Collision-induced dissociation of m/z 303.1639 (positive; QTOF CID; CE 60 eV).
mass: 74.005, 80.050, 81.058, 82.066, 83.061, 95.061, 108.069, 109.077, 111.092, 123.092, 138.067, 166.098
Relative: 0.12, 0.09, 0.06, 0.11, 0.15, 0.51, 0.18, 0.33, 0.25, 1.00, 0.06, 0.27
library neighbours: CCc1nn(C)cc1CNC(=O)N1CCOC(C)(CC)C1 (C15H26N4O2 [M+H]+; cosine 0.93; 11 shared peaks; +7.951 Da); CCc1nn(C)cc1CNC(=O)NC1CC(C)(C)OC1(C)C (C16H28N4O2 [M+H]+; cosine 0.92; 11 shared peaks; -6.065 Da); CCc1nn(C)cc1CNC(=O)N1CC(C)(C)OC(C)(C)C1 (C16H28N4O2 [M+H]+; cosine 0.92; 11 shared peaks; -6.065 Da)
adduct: [M+H]+
candidate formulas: C16H22N4S (+0.4 ppm), C13H20F2N4O2 (+3.9 ppm), C8H21ClF2N8 (+6.8 ppm); 21 CHNOPSFCl formulas within 10 ppm
formula: C13H20F2N4O2
smiles: FC(F)C1CN(C(=O)NCc2cn(C)nc2CC)CCO1
